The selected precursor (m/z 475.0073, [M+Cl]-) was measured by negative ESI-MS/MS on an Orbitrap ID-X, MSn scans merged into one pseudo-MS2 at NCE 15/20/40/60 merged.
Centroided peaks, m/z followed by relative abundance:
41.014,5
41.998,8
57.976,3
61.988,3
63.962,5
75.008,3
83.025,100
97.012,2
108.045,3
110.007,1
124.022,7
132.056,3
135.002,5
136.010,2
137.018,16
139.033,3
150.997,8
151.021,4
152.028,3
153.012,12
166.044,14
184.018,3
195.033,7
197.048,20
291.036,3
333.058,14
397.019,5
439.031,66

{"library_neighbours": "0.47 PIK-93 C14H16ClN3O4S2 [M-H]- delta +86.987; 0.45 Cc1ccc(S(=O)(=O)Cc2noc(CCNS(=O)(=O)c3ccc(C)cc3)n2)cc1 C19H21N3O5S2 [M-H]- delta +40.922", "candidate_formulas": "C17H17ClN4O4S2 (-0.2 ppm), C10H18Cl2F4N2O8 (+0.6 ppm), C17H14ClF5N2O2S (-1.3 ppm), C25H10ClF5 (-2.8 ppm), C12H18Cl2F3N4O4P (-3.6 ppm); 186 CHNOPSFCl formulas within 5 ppm", "formula": "C17H17ClN4O4S2", "fragments": "439.031 C17H16ClN4O4S2-, 197.048 C9H10ClN2O-, 83.025 C3H3N2O-", "smiles": "Cc1nc(-c2cc(S(=O)(=O)NCC(=O)NCc3ccccc3Cl)c(C)s2)no1", "name": "N-[(2-CHLOROPHENYL)METHYL]-2-[2-METHYL-5-(5-METHYL-1,2,4-OXADIAZOL-3-YL)THIOPHENE-3-SULFONAMIDO]ACETAMIDE"}
